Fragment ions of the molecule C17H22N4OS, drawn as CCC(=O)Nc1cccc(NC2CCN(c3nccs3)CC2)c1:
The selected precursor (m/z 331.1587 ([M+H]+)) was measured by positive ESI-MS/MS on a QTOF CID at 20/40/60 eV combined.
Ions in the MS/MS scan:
86.0063 8 C3H4NS+
113.0177 100 C4H5N2S+
139.0334 18 C6H7N2S+
155.0647 7 C7H11N2S+
167.0645 70 C8H11N2S+
169.0605 4
331.1592 41 C17H23N4OS+
CCS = 171.1
